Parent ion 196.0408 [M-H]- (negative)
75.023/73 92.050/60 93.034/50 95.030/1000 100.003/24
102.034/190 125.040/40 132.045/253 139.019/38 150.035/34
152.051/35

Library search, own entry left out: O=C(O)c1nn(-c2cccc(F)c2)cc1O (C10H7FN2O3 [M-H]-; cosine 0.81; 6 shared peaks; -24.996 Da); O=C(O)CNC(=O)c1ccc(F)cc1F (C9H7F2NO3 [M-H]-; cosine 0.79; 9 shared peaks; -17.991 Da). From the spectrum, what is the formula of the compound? C9H8FNO3. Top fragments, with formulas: 152.051 C8H7FNO-, 150.035 C8H5FNO-, 132.045 C8H6NO-, 125.040 C7H6FO-, 102.034 C7H4N-, 95.030 C6H4F-, 92.050 C6H6N-, 75.023 C6H3-. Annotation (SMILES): O=C(O)CNC(=O)c1ccccc1F. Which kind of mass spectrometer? Orbitrap ID-X. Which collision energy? NCE 30.
